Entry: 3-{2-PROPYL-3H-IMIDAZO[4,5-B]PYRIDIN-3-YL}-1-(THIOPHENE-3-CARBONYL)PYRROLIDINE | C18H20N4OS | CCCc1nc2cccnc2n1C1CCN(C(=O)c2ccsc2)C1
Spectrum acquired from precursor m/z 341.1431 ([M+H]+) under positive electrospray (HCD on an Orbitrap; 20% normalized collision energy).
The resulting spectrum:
[110.990,16] / [162.102,38] / [180.048,10] / [222.070,35] / [232.090,8] / [341.142,100].
